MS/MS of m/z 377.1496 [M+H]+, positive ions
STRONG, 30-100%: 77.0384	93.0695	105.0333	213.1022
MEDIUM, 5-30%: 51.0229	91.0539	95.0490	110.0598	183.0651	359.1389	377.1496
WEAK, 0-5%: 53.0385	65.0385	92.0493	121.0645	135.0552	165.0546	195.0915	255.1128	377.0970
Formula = C22H20N2O4
Diagnostic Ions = 105.0333 = benzoyl, 77.0384 = phenyl
Smiles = O=C(Nc1cccc(NC(=O)C2C3CC4OC(=O)C2C4C3)c1)c1ccccc1
Name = 2-oxo-N-{3-[(phenylcarbonyl)amino]phenyl}hexahydro-2H-3,5-methanocyclopenta[b]furan-7-carboxamide
Instrument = Orbitrap ID-X, MSn scans merged into one pseudo-MS2
Collision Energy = stepped or merged NCE 20/30/40/60
